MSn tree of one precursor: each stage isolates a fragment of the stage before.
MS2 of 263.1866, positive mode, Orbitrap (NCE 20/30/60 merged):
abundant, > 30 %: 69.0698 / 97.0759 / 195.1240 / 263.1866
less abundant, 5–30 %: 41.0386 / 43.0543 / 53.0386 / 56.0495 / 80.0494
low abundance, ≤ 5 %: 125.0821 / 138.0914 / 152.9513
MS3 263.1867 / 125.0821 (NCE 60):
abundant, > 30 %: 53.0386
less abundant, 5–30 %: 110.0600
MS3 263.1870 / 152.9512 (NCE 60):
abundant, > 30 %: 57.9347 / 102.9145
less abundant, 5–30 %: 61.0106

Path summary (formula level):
C14H23N4O+, minus C9H14O gives C5H9N4+
Question: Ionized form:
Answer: [M+H]+
Question: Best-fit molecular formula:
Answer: C14H22N4O
Question: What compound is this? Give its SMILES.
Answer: CC1CC(n2nnc3c2CN(C(=O)C(C)C)CC3)C1
